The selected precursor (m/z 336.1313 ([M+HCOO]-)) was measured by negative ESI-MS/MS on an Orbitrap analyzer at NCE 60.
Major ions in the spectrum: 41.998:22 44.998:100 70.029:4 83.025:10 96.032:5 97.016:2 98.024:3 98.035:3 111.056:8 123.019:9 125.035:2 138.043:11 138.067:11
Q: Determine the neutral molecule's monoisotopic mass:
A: 291.1331
Q: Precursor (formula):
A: C14H18N5O5-
Q: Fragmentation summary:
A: 138.067 C6H8N3O-; 123.019 C5H3N2O2-; 41.998 CNO-
Q: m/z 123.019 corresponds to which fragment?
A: C5H3N2O2-
Q: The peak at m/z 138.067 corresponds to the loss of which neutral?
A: C8H10N2O4
Q: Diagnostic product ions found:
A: 41.998 = cyanate
Q: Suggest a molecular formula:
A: C13H17N5O3
Q: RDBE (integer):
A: 8
Q: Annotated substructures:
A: amide
Q: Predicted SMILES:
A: c1(=O)n(CC(=O)Nc2c(C)noc2C)nc2n1CCCC2
